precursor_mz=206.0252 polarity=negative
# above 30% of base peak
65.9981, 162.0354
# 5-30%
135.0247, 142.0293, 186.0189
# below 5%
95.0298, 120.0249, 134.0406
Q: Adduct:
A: [M-H]-
Q: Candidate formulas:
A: C5H7ClFN5O (+0.8 ppm), C13H5NO2 (+2.2 ppm), C8H8F3NS (-2.3 ppm), C7H11Cl2N3 (-2.5 ppm), C10H6FNO3 (-3.4 ppm); 6 CHNOPSFCl formulas within 5 ppm
Q: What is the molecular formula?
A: C10H6FNO3
Q: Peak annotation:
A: 186.0189 C10H4NO3-, 162.0354 C9H5FNO-, 142.0293 C9H4NO-, 134.0406 C8H5FN-, 65.9981 C3NO-
Q: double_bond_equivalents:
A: 8
Q: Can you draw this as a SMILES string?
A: O=C(O)c1cnoc1-c1ccccc1F
Q: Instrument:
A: Orbitrap ID-X
Q: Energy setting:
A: NCE 20
